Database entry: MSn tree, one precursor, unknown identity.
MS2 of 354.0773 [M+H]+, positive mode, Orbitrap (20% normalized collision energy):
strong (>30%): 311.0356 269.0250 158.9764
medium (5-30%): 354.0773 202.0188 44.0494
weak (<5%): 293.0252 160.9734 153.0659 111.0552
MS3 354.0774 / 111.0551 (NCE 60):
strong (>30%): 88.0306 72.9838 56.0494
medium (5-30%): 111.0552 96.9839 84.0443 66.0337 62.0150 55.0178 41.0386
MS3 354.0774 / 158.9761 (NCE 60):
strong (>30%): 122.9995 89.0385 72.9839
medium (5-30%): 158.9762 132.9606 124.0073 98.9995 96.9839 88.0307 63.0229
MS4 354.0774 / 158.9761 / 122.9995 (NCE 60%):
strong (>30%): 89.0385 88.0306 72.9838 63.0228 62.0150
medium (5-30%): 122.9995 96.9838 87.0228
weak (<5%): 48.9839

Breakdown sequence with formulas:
C16H18Cl2N3O2+, minus C11H11Cl2NO gives C5H7N2O+
C16H18Cl2N3O2+, minus C9H13N3O2 gives C7H5Cl2+, minus ClH gives C7H4Cl+
Elemental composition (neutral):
C16H17Cl2N3O2
Annotation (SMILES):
CC(N)CC(=O)Nc1ccc(=O)n(Cc2ccc(Cl)c(Cl)c2)c1
